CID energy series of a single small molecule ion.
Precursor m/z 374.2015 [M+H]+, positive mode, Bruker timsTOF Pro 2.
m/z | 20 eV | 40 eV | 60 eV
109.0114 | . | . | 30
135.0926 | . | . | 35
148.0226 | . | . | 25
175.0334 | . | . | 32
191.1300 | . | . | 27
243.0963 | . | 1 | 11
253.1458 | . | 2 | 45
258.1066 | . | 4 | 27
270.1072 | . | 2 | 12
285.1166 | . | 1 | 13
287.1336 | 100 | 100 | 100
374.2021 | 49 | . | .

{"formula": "C19H27N5OS", "smiles": "c1csc(C(CNc2cc(N3CCCCC3)ncn2)N2CCOCC2)c1", "name": "N-[2-(morpholin-4-yl)-2-(thiophen-2-yl)ethyl]-6-(piperidin-1-yl)pyrimidin-4-amine"}
